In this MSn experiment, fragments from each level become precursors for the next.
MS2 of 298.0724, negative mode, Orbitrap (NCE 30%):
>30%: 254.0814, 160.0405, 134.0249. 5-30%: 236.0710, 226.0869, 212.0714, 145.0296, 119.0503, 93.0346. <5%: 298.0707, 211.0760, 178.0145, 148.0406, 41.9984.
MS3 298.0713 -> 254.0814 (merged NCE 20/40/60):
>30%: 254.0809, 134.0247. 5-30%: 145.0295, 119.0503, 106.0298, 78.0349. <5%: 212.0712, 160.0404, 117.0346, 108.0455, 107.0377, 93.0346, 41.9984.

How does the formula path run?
C16H12NO5- -(CO2)-> C15H12NO3-
Q: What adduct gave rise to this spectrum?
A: [M-H]-
Q: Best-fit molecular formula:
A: C16H13NO5
Q: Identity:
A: Avenanthramide A
Q: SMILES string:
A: O=C(C=Cc1ccc(O)cc1)Nc1ccc(O)cc1C(=O)O
Q: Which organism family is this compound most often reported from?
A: Poaceae
